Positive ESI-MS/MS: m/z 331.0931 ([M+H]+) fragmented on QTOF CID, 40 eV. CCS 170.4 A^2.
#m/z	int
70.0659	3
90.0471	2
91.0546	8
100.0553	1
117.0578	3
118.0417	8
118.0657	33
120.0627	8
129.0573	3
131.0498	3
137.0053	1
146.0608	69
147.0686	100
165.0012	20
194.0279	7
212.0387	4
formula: C14H16F2N2O3S
smiles: O=C1NCCc2ccc(S(=O)(=O)N(CC(F)F)C3CC3)cc21
name: N-cyclopropyl-N-(2,2-difluoroethyl)-1-oxo-1,2,3,4-tetrahydroisoquinoline-7-sulfonamide
